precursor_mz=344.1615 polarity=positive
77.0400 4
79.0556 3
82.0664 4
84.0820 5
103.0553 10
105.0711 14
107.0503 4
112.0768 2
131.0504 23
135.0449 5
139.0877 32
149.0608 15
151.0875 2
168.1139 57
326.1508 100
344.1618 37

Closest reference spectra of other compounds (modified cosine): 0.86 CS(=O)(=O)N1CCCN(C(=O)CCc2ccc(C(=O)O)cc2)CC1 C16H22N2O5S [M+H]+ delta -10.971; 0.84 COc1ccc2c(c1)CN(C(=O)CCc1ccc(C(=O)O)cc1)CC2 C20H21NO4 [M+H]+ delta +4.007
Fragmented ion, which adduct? [M+H]+
Formulas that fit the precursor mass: C14H28F2NO2PS (-1.2 ppm), C18H21N3O4 (+3.0 ppm), C13H21F4N3O3 (+6.8 ppm), C19H22FN3S (+6.9 ppm); 50 CHNOPSFCl formulas within 10 ppm
What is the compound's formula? C18H21N3O4
Fragmentation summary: 326.1508 C18H20N3O3+, 168.1139 C8H14N3O+, 149.0608 C9H9O2+, 139.0877 C7H11N2O+, 131.0504 C9H7O+
Diagnostic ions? 84.0820 = tetrahydropyridinium (piperidine type); 77.0400 = phenyl
Any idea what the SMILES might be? Cc1noc(C2CCCN(C(=O)CCc3ccc(C(=O)O)cc3)C2)n1
Instrument: Bruker timsTOF Pro 2
Collision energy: stepped 20/40/60 eV
CCS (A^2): 173.4
